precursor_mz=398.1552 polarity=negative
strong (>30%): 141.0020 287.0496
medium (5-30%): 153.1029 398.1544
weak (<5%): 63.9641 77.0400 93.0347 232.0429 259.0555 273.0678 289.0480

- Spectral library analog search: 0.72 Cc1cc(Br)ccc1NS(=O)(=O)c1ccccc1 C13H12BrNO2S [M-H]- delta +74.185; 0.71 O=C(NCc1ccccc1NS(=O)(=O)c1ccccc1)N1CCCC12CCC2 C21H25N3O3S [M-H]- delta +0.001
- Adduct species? [M-H]-
- Determine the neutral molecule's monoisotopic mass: 399.1617
- Predicted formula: C21H25N3O3S
- For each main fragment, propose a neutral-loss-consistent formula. 287.0496 C14H11N2O3S-; 153.1029 C8H13N2O-; 141.0020 C6H5O2S-; 93.0347 C6H5O-
- Canonical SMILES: C(C1CC1)C1CN(C(=O)NCc2ccccc2NS(=O)(=O)c2ccccc2)C1
- Instrument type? Bruker timsTOF Pro 2
- Which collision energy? 40 eV
- CCS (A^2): 196.8
